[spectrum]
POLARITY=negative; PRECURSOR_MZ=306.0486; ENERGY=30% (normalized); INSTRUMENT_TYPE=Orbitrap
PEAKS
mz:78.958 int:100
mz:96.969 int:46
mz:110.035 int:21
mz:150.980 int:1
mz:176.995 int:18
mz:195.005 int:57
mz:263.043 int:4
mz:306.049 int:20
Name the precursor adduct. [M-H]-. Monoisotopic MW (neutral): 307.0569. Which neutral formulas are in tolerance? C9H14N3O7P (-3.5 ppm), C14H14ClN3OS (+4.1 ppm), C13H14N3O2PS (+4.7 ppm); 33 CHNOPSFCl formulas within 5 ppm. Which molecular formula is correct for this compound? C9H14N3O7P. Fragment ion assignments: 263.043 C8H12N2O6P-, 110.035 C4H4N3O-, 96.969 H2O4P-, 78.958 O3P-. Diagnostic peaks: 96.969 = dihydrogen phosphate; 78.958 = metaphosphate. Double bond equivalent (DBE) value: 5. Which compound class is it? Nucleosides, nucleotides, and analogues > Pyrimidine nucleotides. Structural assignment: Nc1ccn(C2CC(O)C(COP(=O)(O)O)O2)c(=O)n1. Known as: [(2R,3S,5R)-3-hydroxy-5-(2-hydroxy-4-iminopyrimidin-1-yl)oxolan-2-yl]methyl dihydrogen phosphate.
